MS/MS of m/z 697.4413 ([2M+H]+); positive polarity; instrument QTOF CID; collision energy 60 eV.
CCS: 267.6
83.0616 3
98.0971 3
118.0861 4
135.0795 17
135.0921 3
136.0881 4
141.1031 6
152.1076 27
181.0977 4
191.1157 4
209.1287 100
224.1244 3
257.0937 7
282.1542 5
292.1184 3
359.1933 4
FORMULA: C18H28N4O3
SMILES: COc1ccccc1CCNC(=O)CNC(=O)NC1CCC(N)CC1
